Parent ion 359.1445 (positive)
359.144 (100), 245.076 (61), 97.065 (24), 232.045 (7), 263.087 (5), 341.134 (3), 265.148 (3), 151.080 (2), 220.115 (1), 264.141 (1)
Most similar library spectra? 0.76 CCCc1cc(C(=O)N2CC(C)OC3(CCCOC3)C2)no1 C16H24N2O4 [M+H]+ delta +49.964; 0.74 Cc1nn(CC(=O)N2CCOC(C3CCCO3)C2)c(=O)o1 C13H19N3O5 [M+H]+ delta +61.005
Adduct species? [M+H]+
Possible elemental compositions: C16H23FN2O4S (+2.7 ppm), C14H20F2N6OS (-4.2 ppm), C17H16F2N6O (+5.2 ppm), C10H24FN6O3PS (+5.6 ppm), C17H14N10 (-8.6 ppm); 90 CHNOPSFCl formulas within 10 ppm
Which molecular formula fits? C16H23FN2O4S
Identify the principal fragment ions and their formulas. 263.087 C10H16FN2O3S+; 245.076 C10H14FN2O2S+; 232.045 C9H11FNO3S+; 97.065 C6H9O+
Product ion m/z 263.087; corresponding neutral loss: C6H8O
Top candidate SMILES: CNS(=O)(=O)c1ccc(N2CC(C)OC3(CCOCC3)C2)c(F)c1
Instrument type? Bruker timsTOF Pro 2
CE: 20 eV
CCS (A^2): 186.3
